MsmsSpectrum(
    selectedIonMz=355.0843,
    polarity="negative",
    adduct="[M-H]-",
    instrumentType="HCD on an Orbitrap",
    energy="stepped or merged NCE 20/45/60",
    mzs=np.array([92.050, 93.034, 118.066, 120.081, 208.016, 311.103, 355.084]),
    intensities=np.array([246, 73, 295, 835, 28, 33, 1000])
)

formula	C19H17ClN2O3
name	Laquinimod
smiles	CCN(C(=O)c1c(O)c2c(Cl)cccc2n(C)c1=O)c1ccccc1
